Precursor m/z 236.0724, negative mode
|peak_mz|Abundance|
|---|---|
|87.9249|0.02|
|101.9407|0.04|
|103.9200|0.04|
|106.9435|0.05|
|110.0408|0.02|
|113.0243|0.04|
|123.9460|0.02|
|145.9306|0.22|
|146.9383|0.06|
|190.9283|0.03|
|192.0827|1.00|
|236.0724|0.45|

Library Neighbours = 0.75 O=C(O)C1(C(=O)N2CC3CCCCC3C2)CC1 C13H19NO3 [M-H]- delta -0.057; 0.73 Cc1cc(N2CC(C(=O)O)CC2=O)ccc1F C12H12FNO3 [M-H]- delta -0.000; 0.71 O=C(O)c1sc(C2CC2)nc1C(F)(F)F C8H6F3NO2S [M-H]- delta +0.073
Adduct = [M-H]-
Candidate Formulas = C10H14F3NS (-1.0 ppm), C12H12FNO3 (-1.9 ppm), C6H13FN5O2P (+2.5 ppm), C15H11NO2 (+2.9 ppm), C7H12F5NO2 (+3.6 ppm); 8 CHNOPSFCl formulas within 5 ppm
Formula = C12H12FNO3
Rdbe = 7
Smiles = O=C(O)C1CCC(=O)N(c2cccc(F)c2)C1
Instrument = Orbitrap ID-X
Collision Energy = stepped or merged NCE 15/20
